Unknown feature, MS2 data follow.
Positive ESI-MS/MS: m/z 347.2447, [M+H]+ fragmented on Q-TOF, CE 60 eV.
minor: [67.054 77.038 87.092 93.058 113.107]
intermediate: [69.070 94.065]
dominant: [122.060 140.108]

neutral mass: 346.2369
fragments: 140.108 C8H14NO+; 122.060 C7H8NO+; 113.107 C6H13N2+; 94.065 C6H8N+; 69.070 C5H9+
formula: C19H30N4O2
rdbe: 7
smiles: Cc1cc(C)c(C(=O)N2CCN(CCNC(=O)C3CCCC3)CC2)[nH]1
name: N-{2-[4-(3,5-dimethyl-1H-pyrrole-2-carbonyl)piperazin-1-yl]ethyl}cyclopentanecarboxamide
